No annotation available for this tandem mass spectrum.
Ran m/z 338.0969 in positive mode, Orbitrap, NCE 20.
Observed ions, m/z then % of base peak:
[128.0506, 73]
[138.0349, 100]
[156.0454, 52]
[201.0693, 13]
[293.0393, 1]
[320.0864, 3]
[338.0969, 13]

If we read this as [M+H]+, the neutral should be 338.0969 - 1.0073 = 337.0896 Da.
Mass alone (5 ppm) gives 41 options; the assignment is C15H16FN3O3S, error -0.1 ppm, RDBE 9.
Interpreting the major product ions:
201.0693 C8H13N2O2S+, loss of C7H4FNO
138.0349 C7H5FNO+, loss of C8H12N2O2S
Bond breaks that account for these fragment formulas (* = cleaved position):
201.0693 *Nc1cccc(S(=O)(=O)N(C)C)c1
138.0349 *C(=O)Cc1ccc(F)cn1
Spectrum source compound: CN(C)S(=O)(=O)c1cccc(NC(=O)Cc2ccc(F)cn2)c1, C15H16FN3O3S.
